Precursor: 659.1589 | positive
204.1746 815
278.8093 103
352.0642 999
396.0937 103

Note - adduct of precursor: [2M+H]+. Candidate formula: C14H19NO4S2. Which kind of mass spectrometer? Bruker timsTOF Pro 2. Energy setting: 40 eV. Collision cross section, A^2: 243.2.
